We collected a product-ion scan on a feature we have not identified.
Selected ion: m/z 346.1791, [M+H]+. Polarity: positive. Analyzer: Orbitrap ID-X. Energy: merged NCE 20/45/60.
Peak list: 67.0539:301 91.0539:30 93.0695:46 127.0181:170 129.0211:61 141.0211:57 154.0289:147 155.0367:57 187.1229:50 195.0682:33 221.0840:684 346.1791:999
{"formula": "C18H24ClN5", "smiles": "n1(C2CC3CCC(C2)N3c2ccncc2Cl)cc(C(C)(C)C)nn1"}
